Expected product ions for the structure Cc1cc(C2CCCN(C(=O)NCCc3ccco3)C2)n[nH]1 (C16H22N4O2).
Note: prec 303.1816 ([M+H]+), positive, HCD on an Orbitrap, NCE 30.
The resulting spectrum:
pic 94.0286 / 3 = C5H4NO+, pic 95.0491 / 2 = C6H7O+, pic 136.0757 / 32 = C8H10NO+, pic 149.1072 / 5 = C9H13N2+, pic 165.0068 / 2, pic 166.1339 / 6 = C9H16N3+, pic 175.0867 / 7 = C10H11N2O+, pic 192.1132 / 100 = C10H14N3O+
